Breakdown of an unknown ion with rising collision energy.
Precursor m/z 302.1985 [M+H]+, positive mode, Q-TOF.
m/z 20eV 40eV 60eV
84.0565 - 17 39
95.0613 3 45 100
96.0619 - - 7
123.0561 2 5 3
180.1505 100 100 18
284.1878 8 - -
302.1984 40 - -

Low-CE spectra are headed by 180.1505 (C10H18N3+); high-CE spectra are headed by 95.0613 (C5H7N2+).
Formula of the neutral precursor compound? C16H23N5O
Tentative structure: Cc1cc(CC(=O)Nc2cc(C3CCCCCC3)[nH]n2)n[nH]1
Can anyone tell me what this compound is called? N-(5-cycloheptyl-1H-pyrazol-3-yl)-2-(5-methyl-1H-pyrazol-3-yl)acetamide
